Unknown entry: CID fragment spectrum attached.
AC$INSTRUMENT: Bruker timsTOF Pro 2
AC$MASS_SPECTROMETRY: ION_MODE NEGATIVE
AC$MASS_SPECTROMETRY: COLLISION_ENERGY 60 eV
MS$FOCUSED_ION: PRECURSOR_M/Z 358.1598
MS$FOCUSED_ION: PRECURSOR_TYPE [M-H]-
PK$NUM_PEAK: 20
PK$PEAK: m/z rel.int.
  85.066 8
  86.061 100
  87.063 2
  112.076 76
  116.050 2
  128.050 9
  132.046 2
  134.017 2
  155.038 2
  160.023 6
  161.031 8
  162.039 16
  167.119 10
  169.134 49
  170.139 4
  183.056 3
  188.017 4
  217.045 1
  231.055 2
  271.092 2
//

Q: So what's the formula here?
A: C19H25N3O2S
Q: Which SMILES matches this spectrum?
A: Cc1ccc(-c2c[nH]cc2C(=O)N2CCC(NC(=O)C(C)C)CC2)s1
